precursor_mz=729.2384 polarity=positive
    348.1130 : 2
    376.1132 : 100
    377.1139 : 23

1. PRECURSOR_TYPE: [2M+Na]+
2. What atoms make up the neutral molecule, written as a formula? C16H15N7O3
3. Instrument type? Bruker timsTOF Pro 2
4. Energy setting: 20 eV
5. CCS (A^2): 241.5
